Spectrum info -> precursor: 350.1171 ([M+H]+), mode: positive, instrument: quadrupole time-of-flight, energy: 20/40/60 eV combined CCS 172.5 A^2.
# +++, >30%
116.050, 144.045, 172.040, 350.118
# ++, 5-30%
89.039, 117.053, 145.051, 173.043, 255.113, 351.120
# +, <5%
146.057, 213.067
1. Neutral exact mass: 349.1096
2. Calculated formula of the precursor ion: C16H20N3O4S+
3. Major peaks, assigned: 255.113 C15H15N2O2+, 172.040 C10H6NO2+, 144.045 C9H6NO+, 116.050 C8H6N+
4. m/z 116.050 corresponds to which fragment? C8H6N+
5. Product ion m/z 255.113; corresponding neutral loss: CH5NO2S
6. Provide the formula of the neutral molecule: C16H19N3O4S
7. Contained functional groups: amide; phenol; sulfonamide; benzene ring; pyridine; piperidine
8. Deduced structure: CS(=O)(=O)NC1CCCN(C(=O)c2cc(O)nc3ccccc23)C1
